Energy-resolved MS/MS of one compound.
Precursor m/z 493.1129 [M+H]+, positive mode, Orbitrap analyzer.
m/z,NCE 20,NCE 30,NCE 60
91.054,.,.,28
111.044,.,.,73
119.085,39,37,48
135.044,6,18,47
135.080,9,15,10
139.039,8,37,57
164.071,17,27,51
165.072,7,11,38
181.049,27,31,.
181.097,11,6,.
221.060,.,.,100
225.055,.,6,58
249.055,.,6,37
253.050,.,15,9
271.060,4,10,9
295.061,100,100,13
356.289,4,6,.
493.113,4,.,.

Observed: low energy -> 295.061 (C17H11O5+) base peak; high energy -> 221.060 (C15H9O2+) base peak.
Question: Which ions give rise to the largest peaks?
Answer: 295.061 C17H11O5+, 249.055 C16H9O3+, 225.055 C14H9O3+, 221.060 C15H9O2+, 181.049 C9H9O4+, 135.044 C8H7O2+, 111.044 C6H7O2+, 91.054 C7H7+
Question: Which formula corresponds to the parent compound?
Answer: C26H20O10
Question: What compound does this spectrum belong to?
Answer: Salvianolic acid C
Question: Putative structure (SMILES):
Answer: O=C(C=Cc1ccc(O)c2oc(-c3ccc(O)c(O)c3)cc12)OC(Cc1ccc(O)c(O)c1)C(=O)O
